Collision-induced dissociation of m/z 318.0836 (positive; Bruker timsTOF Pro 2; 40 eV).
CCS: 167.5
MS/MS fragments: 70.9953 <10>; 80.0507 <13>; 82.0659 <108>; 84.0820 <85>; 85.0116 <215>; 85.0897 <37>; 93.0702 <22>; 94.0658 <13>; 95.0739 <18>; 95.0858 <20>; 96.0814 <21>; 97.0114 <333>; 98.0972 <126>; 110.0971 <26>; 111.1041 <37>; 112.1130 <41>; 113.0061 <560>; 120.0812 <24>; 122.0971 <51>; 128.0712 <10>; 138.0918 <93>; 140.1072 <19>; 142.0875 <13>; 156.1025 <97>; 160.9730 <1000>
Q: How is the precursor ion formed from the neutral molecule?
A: [M+H]+
Q: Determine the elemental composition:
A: C13H19NO4S2
Q: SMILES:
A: Cc1ccsc1S(=O)(=O)N1CCC(CCC(=O)O)CC1
Q: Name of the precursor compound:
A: 3-{1-[(3-methylthiophen-2-yl)sulfonyl]piperidin-4-yl}propanoic acid
